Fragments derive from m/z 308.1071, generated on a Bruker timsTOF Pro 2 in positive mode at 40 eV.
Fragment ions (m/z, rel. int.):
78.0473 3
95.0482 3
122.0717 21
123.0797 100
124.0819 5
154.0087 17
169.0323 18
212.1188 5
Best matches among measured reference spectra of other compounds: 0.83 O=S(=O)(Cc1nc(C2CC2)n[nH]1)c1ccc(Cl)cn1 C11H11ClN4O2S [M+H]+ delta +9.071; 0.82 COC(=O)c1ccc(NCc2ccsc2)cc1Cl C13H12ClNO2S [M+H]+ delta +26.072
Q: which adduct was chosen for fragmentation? [M+H]+
Monoisotopic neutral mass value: 307.0991
What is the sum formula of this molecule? C14H17N3O3S
Write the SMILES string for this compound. COCc1ccc(S(=O)(=O)Cc2nc(C3CC3)n[nH]2)cc1
